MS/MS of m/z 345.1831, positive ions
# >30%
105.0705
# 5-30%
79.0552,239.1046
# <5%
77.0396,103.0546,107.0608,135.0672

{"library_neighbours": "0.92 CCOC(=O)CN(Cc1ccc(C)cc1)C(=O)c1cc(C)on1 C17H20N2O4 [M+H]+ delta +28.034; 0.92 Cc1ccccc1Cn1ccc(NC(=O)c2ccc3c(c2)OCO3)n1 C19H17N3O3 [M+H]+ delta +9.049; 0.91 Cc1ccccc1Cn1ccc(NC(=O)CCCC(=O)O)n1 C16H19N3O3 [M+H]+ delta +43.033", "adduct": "[M+H]+", "neutral_mass": "344.1749", "formula": "C20H20N6", "fragments": "239.1046 C12H11N6+, 105.0705 C8H9+, 103.0546 C8H7+, 79.0552 C6H7+, 77.0396 C6H5+", "smiles": "Cc1cccc(CN(Cc2ccccn2)c2ncnc3c2ncn3C)c1", "name": "9-methyl-N-[(3-methylphenyl)methyl]-N-[(pyridin-2-yl)methyl]-9H-purin-6-amine", "instrument": "Bruker timsTOF Pro 2", "collision_energy": "40 eV"}
